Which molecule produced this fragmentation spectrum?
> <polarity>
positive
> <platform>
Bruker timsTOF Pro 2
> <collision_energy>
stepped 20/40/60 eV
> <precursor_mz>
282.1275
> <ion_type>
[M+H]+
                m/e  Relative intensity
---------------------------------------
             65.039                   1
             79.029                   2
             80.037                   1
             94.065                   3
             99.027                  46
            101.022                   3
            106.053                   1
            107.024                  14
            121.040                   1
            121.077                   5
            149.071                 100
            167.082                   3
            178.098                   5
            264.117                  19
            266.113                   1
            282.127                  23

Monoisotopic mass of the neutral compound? 281.1198. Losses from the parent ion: H2O (water) to 264.117. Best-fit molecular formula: C13H19N3O2S. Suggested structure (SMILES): O=C(NCC1(O)CCSC1)c1cn2c(n1)CCCC2.
